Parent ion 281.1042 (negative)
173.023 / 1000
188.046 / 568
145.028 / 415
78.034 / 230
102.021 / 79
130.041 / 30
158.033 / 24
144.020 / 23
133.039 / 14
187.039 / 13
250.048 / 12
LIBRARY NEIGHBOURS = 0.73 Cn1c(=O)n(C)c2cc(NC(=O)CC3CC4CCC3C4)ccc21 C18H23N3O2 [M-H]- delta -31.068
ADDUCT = [M-H]-
FORMULA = C15H14N4O2
FRAGMENTS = 188.046 C9H6N3O2-, 102.021 C6H2N2-, 78.034 C5H4N-
RDBE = 11
SMILES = Cn1c(=O)n(C)c2cc(NC(=O)c3cccnc3)ccc21
INSTRUMENT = Bruker timsTOF Pro 2
COLLISION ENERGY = 60 eV
CCS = 179.1
